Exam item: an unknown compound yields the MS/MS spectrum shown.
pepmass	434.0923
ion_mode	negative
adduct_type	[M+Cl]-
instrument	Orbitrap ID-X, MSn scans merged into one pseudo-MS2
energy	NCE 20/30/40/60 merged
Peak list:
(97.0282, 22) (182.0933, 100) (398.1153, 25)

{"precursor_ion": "C18H20ClF3N3O2S-", "neutral_losses": "ClH (hydrogen chloride) to 398.1153", "formula": "C18H20F3N3O2S", "rdbe": "9", "smiles": "NC(C(=O)Nc1ncc(Cc2ccc(C(F)(F)F)cc2)s1)C1CCOCC1"}
